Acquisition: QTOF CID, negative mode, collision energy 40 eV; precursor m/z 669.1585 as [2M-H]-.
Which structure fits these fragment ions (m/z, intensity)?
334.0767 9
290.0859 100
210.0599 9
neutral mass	335.0827
formula	C16H17NO5S
fragments	290.0859 C15H16NO3S-, 210.0599 C10H12NO2S-
groups	carboxylic acid, sulfonamide, benzene ring, furan
smiles	Cc1oc(C(=O)O)cc1S(=O)(=O)NC(c1ccccc1)C1CC1
